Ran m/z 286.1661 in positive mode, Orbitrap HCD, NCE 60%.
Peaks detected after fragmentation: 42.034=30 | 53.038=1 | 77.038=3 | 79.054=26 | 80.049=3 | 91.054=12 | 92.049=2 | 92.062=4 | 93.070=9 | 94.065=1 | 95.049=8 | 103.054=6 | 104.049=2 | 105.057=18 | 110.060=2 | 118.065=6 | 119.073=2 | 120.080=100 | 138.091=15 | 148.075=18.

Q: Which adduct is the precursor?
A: [M+H]+
Q: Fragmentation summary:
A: 120.080 C8H10N+; 79.054 C6H7+; 42.034 C2H4N+
Q: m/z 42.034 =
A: C2H4N+
Q: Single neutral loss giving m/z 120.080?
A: C7H10N4O
Q: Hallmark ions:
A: 77.038 = phenyl
Q: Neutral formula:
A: C15H19N5O
Q: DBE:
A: 9
Q: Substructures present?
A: amide; aniline nitrogen; benzene ring
Q: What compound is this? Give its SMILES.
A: Cc1nnc(NC(=O)c2cccc(N(C)C)c2)n1C1CC1
